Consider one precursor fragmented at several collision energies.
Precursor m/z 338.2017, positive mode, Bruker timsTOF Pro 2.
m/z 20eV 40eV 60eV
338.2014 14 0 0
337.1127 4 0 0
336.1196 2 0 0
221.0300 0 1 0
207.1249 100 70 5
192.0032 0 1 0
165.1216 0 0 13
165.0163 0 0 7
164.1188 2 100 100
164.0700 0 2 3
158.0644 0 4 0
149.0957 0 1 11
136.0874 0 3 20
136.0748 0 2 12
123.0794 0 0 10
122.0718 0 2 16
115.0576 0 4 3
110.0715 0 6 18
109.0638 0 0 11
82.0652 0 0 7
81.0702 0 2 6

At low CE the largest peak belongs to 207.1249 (C10H15N4O+); by high CE, 164.1188 (C9H14N3+) is largest.
{"adduct": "[M+H]+", "fragments": "207.1249 C10H15N4O+; 164.1188 C9H14N3+; 136.0874 C7H10N3+; 136.0748 C8H10NO+; 122.0718 C6H8N3+; 110.0715 C5H8N3+; 109.0638 C7H9O+", "formula": "C16H27N5OS", "smiles": "CC1CN(C(=O)NC(c2nnc3n2CCC3)C(C)C)CC(C)S1"}
